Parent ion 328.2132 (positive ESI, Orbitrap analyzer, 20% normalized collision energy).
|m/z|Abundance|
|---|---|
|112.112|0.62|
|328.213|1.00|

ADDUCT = [M+H]+
CANDIDATE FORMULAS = C18H25N5O (0.0 ppm), C10H27ClFN9 (-0.8 ppm), C18H33NS2 (+1.5 ppm), C15H31F2NO2S (+4.8 ppm); 9 CHNOPSFCl formulas within 5 ppm
FORMULA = C18H25N5O
FRAGMENTS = 112.112 C7H14N+
SMILES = CCN1CCCC(NC(=O)c2cn(CCc3ccccc3)nn2)C1
